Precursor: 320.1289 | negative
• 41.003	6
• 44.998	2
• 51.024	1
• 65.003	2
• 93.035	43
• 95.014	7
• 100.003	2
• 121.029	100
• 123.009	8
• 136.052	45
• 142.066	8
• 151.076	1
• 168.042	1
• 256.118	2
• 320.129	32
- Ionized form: [M-H]-
- Which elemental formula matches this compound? C20H19NO3
- Determine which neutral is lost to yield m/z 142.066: C10H10O3
- Compound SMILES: COc1ccc(CC(=O)Nc2cccc3ccccc23)cc1OC
- MS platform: Orbitrap ID-X, MSn scans merged into one pseudo-MS2
- CE: stepped or merged NCE 20/30/40/60
